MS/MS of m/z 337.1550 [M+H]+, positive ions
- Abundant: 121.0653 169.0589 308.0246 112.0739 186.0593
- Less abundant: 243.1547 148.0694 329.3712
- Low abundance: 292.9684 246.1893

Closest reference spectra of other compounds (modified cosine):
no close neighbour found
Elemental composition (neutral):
C20H20N2O3
Fragment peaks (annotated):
121.0653 C8H9O+
Unsaturation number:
12
Which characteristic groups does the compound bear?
amide; methoxy; benzene ring; pyridine
Which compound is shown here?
N-[(4-methoxyphenyl)methyl]-N-methyl-2-(1-oxo-1,2-dihydroisoquinolin-2-yl)acetamide
Q: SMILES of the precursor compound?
COc1ccc(CN(C)C(=O)Cn2ccc3ccccc3c2=O)cc1
Instrument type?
Bruker timsTOF Pro 2
Collision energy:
20 eV
Collision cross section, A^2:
250.9
